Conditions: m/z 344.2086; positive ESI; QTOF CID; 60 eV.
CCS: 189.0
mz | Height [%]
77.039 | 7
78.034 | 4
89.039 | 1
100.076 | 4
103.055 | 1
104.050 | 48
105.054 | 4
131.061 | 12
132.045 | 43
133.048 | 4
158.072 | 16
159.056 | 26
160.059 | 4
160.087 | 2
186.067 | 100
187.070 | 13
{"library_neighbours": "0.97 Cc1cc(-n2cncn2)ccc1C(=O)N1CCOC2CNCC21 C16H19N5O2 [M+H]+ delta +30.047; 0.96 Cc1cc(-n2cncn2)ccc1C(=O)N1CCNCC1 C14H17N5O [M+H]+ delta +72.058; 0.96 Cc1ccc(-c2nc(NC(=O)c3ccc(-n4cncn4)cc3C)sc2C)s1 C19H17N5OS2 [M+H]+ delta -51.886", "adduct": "[M+H]+", "candidate_formulas": "C10H27ClFN9O (+0.6 ppm), C18H25N5O2 (+1.5 ppm), C17H30ClN3O2 (-3.9 ppm); 29 CHNOPSFCl formulas within 10 ppm", "formula": "C18H25N5O2", "rdbe": "9", "name": "2-methyl-N-[4-(morpholin-4-yl)butan-2-yl]-4-(1H-1,2,4-triazol-1-yl)benzamide", "smiles": "Cc1cc(-n2cncn2)ccc1C(=O)NC(C)CCN1CCOCC1"}
